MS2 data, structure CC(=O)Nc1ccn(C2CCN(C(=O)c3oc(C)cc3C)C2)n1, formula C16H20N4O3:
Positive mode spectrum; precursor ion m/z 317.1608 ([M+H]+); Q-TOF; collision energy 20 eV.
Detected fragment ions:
strong (>30%): 123.0445 [C7H7O2+] 221.1041 [C10H13N4O2+] 275.1509 [C14H19N4O2+] 317.1613 [C16H21N4O3+]
medium (5-30%): 179.0935 [C8H11N4O+] 192.1021 [C11H14NO2+] 299.1510 [C16H19N4O2+]
weak (<5%): 108.0557 [C5H6N3+] 126.0664 [C5H8N3O+] 178.0980 [C9H12N3O+]
